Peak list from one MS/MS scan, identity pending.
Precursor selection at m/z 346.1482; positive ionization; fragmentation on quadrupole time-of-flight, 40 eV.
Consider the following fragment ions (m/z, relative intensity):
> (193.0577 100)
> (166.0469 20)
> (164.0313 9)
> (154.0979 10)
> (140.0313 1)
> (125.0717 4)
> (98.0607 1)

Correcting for [M+H]+, the parent compound comes out at 346.1482 - 1.0073 = 345.1409 Da.
Mass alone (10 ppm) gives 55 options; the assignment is C17H17F2N5O, error +2.3 ppm, RDBE 11.
Fragment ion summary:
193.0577 C10H7F2N2+, loss of C7H11N3O
164.0313 C9H4F2N+, loss of C8H14N4O
154.0979 C7H12N3O+, loss of C10H6F2N2
125.0717 C6H9N2O+, loss of C11H9F2N3
Cleaved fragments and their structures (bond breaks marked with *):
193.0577 *Cc1c[nH]nc1-c1c(F)cccc1F
154.0979 *N1CCC(c2nc(C)no2)C1
We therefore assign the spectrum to Cc1noc(C2CCN(Cc3c[nH]nc3-c3c(F)cccc3F)C2)n1, a compound of formula C17H17F2N5O.
